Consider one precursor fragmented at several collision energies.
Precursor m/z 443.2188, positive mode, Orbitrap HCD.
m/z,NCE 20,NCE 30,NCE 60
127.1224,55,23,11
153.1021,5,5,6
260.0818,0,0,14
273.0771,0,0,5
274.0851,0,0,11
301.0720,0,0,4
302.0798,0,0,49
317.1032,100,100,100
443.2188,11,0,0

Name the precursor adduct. [M+H]+
Elemental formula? C25H26N6O2
Compound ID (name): Theliatinib
Inferred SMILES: C#Cc1cccc(Nc2ncnc3cc(OC)c(NC(=O)N4CC5CCN(C)C5C4)cc23)c1
